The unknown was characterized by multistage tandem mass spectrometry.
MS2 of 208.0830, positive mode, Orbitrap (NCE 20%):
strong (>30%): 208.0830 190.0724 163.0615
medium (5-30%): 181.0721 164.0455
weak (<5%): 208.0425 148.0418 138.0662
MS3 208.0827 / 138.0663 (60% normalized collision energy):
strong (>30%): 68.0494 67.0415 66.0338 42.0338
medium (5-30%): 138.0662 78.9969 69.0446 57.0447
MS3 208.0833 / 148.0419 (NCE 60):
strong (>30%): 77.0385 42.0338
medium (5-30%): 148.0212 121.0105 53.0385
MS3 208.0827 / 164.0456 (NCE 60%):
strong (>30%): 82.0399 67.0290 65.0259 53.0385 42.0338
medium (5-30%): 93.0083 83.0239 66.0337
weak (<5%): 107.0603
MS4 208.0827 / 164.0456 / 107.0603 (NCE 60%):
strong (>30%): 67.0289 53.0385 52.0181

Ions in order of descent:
C8H10N5O2+, minus CH4N2 gives C7H6N3O2+
1. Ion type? [M+H]+
2. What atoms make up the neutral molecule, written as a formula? C8H9N5O2
3. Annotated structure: c1(C(=O)O)c(C)nn(C)c1-n1cncn1
